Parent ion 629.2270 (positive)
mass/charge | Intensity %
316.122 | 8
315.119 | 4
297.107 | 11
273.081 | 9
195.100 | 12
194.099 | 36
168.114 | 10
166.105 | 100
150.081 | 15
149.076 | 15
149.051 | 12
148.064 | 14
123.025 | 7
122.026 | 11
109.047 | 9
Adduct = [2M+H]+
Formula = C14H19FN2O3S
Fragments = 297.107 C14H18FN2O2S+, 149.076 C10H10F+, 122.026 C3H8NO2S+
Groups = amide, sulfonamide, benzene ring, aryl fluoride
Smiles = CC(NS(C)(=O)=O)C(=O)N1CC(C)(c2ccccc2F)C1
Instrument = Bruker timsTOF Pro 2
Collision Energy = 60 eV
Ccs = 233.5
